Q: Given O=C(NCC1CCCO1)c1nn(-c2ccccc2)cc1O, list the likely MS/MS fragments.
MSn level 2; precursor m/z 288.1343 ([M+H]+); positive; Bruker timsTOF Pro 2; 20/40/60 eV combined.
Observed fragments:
abundant | 187.0511 [C10H7N2O2+] 288.1353 [C15H18N3O3+]
less abundant | 77.0390 [C6H5+] 104.0499 204.0774 [C10H10N3O2+]
low abundance | 132.0450
